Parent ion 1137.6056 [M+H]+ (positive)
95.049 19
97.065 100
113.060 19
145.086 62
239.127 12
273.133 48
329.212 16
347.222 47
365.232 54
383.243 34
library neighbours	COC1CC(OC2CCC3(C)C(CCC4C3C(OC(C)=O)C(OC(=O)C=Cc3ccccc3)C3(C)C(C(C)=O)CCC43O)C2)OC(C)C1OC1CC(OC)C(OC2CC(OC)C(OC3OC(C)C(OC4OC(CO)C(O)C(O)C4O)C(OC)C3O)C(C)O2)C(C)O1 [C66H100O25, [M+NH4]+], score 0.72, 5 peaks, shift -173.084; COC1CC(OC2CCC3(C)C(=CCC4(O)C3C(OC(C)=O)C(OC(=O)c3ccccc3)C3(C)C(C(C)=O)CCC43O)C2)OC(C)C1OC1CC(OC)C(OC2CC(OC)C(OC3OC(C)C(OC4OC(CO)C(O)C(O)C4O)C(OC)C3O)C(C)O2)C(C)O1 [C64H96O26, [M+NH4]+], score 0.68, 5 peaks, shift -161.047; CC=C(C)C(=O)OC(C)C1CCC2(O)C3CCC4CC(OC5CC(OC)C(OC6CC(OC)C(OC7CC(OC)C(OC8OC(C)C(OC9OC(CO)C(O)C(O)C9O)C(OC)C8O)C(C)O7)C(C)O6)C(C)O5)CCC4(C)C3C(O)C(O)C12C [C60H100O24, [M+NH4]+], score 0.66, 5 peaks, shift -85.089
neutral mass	1136.5979
formula	C55H92O24
fragments	383.243 C21H35O6+, 365.232 C21H33O5+, 347.222 C21H31O4+
class	Steroids and steroid derivatives / Steroidal glycosides
smiles	COC1CC(OC2CCC3(C)C(=CCC4(O)C3C(O)C(O)C3(C)C(C(C)O)CCC43O)C2)OC(C)C1OC1CC(OC)C(OC2CC(OC)C(OC3OC(C)C(OC4OC(CO)C(O)C(O)C4O)C(OC)C3O)C(C)O2)C(C)O1
instrument	Orbitrap ID-X
collision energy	NCE 15
